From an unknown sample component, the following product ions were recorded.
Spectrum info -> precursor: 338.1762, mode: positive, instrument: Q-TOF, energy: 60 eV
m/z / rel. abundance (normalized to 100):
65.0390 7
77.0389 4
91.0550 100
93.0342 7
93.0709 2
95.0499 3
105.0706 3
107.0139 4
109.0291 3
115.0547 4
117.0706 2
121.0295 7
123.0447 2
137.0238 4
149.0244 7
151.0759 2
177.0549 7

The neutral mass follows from [M+H]+ as 338.1762 - 1.0073 = 337.1689 Da.
Mass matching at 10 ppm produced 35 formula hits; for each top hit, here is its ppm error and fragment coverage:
C18H24FNO4 0.0 ppm, 100%
C21H23NO3 +3.4 ppm, 100%
C16H24ClN5O +5.9 ppm, 100%
C15H24N5O2P +6.4 ppm, 100%
C18H27NO3S -6.6 ppm, 100%
Rather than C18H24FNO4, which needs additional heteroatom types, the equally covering C21H23NO3 is selected (+3.4 ppm, RDBE 11).
Peak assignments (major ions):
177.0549 C10H9O3+, loss of C11H15N
149.0244 C8H5O3+, loss of C13H19N
121.0295 C7H5O2+, loss of C14H19NO
93.0342 C6H5O+, loss of C15H19NO2
91.0550 C7H7+, loss of C14H17NO3
Likely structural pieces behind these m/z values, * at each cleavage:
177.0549 *C(=O)c1ccc2c(c1)OCCCO2
Annotation: C1CC(CNC(=O)c2ccc3c(c2)OCCCO3)(c2ccccc2)C1, C21H23NO3
